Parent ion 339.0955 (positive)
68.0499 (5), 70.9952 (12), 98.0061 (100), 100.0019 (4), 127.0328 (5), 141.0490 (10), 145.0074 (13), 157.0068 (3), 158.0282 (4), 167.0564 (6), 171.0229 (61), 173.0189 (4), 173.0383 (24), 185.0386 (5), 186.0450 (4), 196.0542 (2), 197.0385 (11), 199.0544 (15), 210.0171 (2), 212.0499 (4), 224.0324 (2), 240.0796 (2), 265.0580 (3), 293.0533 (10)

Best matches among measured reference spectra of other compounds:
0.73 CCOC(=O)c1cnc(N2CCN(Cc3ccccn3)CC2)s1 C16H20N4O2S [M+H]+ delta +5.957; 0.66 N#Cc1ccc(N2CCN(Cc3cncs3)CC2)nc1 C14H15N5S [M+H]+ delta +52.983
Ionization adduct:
[M+H]+
What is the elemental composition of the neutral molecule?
C14H18N4O2S2
Structure, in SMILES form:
CCOC(=O)c1cnc(N2CCN(Cc3cscn3)CC2)s1
Instrument:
Bruker timsTOF Pro 2
Energy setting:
40 eV
Collision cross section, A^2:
183.7
